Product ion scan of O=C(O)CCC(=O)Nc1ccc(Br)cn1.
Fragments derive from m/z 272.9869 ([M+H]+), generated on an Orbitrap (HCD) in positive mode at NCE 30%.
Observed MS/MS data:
55.0178  4
73.0283  5
101.0232  32
153.9492  3
166.9953  2
172.9709  100
194.9901  5
208.9709  29
226.9814  84
254.9761  30
272.9868  5
